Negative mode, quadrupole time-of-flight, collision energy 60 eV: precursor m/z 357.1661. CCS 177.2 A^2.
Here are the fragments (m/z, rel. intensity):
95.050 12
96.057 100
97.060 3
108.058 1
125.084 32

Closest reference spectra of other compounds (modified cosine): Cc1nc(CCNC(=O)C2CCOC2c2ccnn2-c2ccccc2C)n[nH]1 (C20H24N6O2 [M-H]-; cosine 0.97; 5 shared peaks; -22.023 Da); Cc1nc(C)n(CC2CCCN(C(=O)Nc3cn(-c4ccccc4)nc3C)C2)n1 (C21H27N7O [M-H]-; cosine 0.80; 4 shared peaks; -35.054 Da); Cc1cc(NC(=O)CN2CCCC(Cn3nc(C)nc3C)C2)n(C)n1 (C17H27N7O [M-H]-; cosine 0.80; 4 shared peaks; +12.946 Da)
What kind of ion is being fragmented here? [M-H]-
Monoisotopic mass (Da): 358.1729
Empirical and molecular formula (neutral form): C15H21F3N6O
Interpreted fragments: 125.084 C5H9N4-
What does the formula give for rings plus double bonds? 7
Functional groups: amide, pyrazole, trifluoromethyl
Give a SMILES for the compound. Cc1nc(CCNC(=O)C(C)c2c(C)nn(CC(F)(F)F)c2C)n[nH]1
